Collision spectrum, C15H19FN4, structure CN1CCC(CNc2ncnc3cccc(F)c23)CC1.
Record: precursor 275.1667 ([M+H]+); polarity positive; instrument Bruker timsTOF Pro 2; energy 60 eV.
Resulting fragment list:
Peak | m/z | intensità (%) | assegnazione
:--- | :--- | :--- | :---
1 | 69.071 | 5 | C5H9+
2 | 70.065 | 5 | C4H8N+
3 | 82.065 | 25 | C5H8N+
4 | 83.073 | 19 | C5H9N+
5 | 84.081 | 12 | C5H10N+
6 | 110.097 | 4 | C7H12N+
7 | 112.112 | 100 | C7H14N+
8 | 147.035 | 9 | C8H4FN2+
